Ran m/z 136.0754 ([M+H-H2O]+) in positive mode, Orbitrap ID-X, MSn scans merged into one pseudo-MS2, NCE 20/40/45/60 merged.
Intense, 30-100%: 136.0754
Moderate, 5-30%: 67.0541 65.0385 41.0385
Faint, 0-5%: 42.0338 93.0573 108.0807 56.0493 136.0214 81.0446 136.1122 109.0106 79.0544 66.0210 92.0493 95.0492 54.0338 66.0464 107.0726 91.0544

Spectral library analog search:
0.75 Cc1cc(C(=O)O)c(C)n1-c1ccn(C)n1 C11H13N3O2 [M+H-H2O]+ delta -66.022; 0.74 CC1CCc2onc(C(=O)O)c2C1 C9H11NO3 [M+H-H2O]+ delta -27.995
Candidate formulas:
C8H11NO2 (-1.9 ppm), C3H12ClN5 (+3.7 ppm)
Molecular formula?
C8H11NO2
Assign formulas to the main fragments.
93.0573 C6H7N+
Enter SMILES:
Cc1cc(C(=O)O)c(C)n1C
